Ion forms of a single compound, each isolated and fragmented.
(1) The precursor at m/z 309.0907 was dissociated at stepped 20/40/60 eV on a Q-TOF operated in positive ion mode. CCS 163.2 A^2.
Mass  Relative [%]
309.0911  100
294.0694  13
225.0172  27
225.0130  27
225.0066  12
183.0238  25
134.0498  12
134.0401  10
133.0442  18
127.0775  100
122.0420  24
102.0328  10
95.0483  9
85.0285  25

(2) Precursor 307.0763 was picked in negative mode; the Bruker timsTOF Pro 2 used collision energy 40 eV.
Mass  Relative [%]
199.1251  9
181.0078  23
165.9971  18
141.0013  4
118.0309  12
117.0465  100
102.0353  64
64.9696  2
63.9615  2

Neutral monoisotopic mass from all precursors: 308.0834 from 309.0907 as [M+H]+; 308.0836 from 307.0763 as [M-H]-.
FORMULA	C14H16N2O4S
FRAGMENTS	from the [M-H]- precursor, 181.0078 C7H5N2O2S-, 165.9971 C7H4NO2S-, 141.0013 C6H5O2S-, 102.0353 C7H4N-
SMILES	N#Cc1ccccc1S(=O)(=O)N1CCCC1CCC(=O)O
